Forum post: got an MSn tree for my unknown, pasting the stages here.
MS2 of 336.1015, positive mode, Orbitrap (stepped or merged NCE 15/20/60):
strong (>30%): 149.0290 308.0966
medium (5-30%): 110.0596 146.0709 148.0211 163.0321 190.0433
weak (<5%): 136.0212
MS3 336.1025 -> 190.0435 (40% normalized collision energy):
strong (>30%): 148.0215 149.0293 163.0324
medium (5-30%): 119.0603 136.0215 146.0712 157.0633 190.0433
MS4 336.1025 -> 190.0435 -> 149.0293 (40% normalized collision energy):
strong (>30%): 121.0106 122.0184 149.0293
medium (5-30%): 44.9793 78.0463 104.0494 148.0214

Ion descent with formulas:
C16H14N7S+ -(C7H6N4)-> C9H8N3S+ -(CHN2)-> C8H7NS+
adduct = [M+H]+
formula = C16H13N7S
smiles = Cc1cccnc1Nc1nc(-c2cccc(-n3cnnn3)c2)cs1
